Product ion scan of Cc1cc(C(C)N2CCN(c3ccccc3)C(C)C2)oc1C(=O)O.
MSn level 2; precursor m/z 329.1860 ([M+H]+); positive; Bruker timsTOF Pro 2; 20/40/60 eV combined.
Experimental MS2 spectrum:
<pre>
77.0394 : 162 = C6H5+
79.0550 : 73 = C6H7+
107.0497 : 177 = C7H7O+
109.0653 : 69 = C7H9O+
120.0813 : 97 = C8H10N+
134.0971 : 59 = C9H12N+
153.0554 : 999 = C8H9O3+
177.1394 : 267 = C11H17N2+
</pre>
Ion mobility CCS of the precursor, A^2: 176.3
